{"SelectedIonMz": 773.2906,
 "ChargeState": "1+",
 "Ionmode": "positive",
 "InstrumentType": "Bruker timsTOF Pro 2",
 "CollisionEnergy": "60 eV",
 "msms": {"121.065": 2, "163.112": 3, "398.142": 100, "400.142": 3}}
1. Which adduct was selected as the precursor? [2M+Na]+
2. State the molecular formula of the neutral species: C20H25NO4S
3. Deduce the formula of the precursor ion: C40H50N2NaO8S2+
4. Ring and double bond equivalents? 9
5. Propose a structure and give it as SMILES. CCCOc1ccc(CNC(=O)c2ccccc2S(=O)(=O)CC)c(C)c1
